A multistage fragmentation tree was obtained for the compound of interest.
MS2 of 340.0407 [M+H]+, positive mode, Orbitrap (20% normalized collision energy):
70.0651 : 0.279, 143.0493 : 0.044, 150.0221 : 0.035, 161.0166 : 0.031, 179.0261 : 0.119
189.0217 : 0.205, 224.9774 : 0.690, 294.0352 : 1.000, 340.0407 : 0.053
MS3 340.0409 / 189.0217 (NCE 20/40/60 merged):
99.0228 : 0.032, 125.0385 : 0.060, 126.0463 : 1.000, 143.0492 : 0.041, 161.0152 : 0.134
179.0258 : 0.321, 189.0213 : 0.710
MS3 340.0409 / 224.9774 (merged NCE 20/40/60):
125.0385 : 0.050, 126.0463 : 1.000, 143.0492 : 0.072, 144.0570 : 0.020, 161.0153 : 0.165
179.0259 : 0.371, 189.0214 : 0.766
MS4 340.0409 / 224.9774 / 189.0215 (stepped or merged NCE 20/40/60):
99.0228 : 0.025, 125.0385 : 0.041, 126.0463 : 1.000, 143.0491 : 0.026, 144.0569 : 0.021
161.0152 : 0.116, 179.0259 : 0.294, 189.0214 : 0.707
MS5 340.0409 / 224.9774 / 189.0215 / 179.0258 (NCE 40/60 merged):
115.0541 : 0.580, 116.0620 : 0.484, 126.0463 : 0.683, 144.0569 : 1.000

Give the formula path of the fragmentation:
C15H15ClNO4S+, minus C5H9NO2 gives C10H6ClO2S+
- Determine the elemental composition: C15H14ClNO4S
- Identify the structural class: Benzenoids > Naphthalenes > Naphthalene sulfonic acids and derivatives
- Compound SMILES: O=C(O)C1CCCN1S(=O)(=O)c1cccc2cccc(Cl)c12
- Molecule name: 1-[(8-chloro-1-naphthyl)sulfonyl]proline
